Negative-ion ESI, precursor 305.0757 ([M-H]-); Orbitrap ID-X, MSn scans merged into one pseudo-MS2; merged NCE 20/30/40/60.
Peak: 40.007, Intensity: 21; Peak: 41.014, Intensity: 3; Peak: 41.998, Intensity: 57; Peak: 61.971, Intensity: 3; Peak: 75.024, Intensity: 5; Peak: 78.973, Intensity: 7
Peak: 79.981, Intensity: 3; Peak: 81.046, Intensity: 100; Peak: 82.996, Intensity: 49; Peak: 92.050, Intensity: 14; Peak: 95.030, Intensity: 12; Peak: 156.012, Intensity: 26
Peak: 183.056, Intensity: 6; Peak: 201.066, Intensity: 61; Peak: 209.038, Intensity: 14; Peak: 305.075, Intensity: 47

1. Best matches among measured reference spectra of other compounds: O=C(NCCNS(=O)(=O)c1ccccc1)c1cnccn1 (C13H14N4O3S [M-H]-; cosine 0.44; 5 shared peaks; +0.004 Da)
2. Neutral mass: 306.0838
3. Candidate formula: C15H15FN2O2S
4. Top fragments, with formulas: 201.066 C11H9N2O2-, 92.050 C6H6N-, 82.996 C4H3S-, 81.046 C4H5N2-, 41.998 CNO-
5. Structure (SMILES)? O=C(NCCCNC(=O)c1ccccc1F)c1cccs1
